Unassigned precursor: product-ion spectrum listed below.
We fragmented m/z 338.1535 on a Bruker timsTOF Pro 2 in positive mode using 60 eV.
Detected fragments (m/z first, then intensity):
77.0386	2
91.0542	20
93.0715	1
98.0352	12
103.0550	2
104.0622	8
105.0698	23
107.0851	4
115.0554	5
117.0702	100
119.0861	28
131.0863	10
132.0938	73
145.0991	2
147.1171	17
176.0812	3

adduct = [M+H]+
neutral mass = 337.1460
precursor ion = C16H24N3O3S+
fragments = 132.0938 C10H12+; 119.0861 C9H11+; 117.0702 C9H9+
diagnostic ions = 91.0542 = benzyl/tropylium; 77.0386 = phenyl
formula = C16H23N3O3S
rdbe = 7
groups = phenol; benzene ring
smiles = c1cc(C(C)(C)C)ccc1CS(=O)(=O)c1nnc(O)n1CCC
